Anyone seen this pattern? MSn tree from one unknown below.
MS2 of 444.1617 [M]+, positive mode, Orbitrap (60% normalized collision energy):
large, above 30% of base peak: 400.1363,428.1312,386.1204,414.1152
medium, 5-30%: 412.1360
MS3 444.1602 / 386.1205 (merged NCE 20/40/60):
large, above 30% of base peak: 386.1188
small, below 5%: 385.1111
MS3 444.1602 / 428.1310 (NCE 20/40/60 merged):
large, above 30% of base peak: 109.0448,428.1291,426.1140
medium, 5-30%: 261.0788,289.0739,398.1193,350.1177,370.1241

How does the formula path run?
C27H23FNO4+, minus C3H6O gives C24H17FNO3+
C27H23FNO4+, minus CH4 gives C26H19FNO4+
Question: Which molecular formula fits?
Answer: C27H23FNO4+
Question: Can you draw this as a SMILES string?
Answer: COc1ccc2c(Cc3ccccc3F)c3[n+](cc2c1OC)CCc1cc2c(cc1-3)OCO2
